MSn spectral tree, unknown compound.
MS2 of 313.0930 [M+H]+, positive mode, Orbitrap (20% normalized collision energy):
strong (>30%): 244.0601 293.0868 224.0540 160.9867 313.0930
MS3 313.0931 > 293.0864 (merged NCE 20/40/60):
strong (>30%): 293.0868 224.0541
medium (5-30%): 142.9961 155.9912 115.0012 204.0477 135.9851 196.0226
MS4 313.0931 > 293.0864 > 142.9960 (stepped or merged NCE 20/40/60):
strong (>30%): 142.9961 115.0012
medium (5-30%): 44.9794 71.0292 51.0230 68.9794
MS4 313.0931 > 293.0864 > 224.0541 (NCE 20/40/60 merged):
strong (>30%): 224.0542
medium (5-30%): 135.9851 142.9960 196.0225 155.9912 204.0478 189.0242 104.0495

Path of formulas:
C13H15F2N4OS+ -(FH)-> C13H14FN4OS+ -(C7H10N4)-> C6H4FOS+
C13H15F2N4OS+ -(FH)-> C13H14FN4OS+ -(C2H3N3)-> C11H11FNOS+
- Suggest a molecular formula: C13H14F2N4OS
- What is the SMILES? O=C(c1ccsc1C(F)F)N1CCCC(n2cncn2)C1
